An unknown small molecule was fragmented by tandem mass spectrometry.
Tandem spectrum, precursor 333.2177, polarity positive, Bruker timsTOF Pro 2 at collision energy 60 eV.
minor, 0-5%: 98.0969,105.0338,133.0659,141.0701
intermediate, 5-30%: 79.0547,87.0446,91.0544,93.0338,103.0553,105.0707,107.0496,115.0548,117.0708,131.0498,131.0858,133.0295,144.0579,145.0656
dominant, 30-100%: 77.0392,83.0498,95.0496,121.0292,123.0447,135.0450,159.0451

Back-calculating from [M+H]+, 333.2177 - 1.0073 yields a neutral mass of 332.2104 Da.
The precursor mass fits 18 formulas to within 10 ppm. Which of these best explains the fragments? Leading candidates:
C12H28N8OS -0.8 ppm, 80%
C19H28N2O3 +1.3 ppm, 100%
C15H24N8O +9.4 ppm, 67%
The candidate C19H28N2O3 wins on explained fragment intensity; error +1.3 ppm, RDBE 7.
The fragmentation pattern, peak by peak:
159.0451 C10H7O2+, loss of C9H22N2O
135.0450 C8H7O2+, loss of C11H22N2O
131.0498 C9H7O+, loss of C10H22N2O2
123.0447 C7H7O2+, loss of C12H22N2O
121.0292 C7H5O2+, loss of C12H24N2O
95.0496 C6H7O+, loss of C13H22N2O2
91.0544 C7H7+, loss of C12H22N2O3
83.0498 C5H7O+, loss of C14H22N2O2
77.0392 C6H5+, loss of C13H24N2O3; phenyl
Matched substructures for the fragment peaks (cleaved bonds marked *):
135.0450 *COc1ccccc1C(*)=O
123.0447 *Oc1ccccc1C(*)=O
121.0292 *Oc1ccccc1C(*)=O
95.0496 *Oc1ccccc1*
Solution: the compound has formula C19H28N2O3 and SMILES C(=O)(c1ccccc1OCC1CCCO1)N1CCCC(CNC)C1.
